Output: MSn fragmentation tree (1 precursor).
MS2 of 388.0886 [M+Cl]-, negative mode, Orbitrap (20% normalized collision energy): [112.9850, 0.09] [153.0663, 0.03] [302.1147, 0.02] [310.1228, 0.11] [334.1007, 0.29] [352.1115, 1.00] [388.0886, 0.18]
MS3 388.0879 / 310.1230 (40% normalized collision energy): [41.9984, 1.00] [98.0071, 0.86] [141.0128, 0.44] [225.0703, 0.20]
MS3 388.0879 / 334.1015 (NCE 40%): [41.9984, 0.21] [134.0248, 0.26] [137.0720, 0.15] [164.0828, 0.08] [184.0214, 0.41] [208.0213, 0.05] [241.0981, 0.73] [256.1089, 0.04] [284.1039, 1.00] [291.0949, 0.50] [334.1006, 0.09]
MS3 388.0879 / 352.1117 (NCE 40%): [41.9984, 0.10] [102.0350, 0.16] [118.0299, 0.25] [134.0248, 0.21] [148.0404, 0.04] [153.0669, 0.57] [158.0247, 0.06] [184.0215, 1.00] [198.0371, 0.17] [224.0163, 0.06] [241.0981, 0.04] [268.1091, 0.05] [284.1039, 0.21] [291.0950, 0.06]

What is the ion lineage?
C16H17ClF2N3O4-, minus ClH3O gives C16H14F2N3O3-
C16H17ClF2N3O4-, minus ClH gives C16H16F2N3O4-
{"formula": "C16H17F2N3O4", "smiles": "NC(=O)C1(NC(=O)CN2C(=O)C(F)(F)Oc3ccccc32)CCCC1"}
